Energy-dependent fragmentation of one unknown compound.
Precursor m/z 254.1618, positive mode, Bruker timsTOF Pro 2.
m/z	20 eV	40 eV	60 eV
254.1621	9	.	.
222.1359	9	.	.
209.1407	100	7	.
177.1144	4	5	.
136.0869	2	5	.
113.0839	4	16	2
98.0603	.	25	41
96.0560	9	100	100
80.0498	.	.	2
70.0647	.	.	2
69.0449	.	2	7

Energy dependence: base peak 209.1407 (C10H17N4O+) at low CE -> 96.0560 (C4H6N3+) at high CE.
Which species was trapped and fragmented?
[M+H]+
Exercise: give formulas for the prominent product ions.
209.1407 C10H17N4O+; 113.0839 C4H9N4+; 98.0603 C5H8NO+; 96.0560 C4H6N3+
Formula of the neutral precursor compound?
C11H19N5O2
Predicted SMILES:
COCC1(C(N)=O)CCCN1Cc1cnn(C)n1
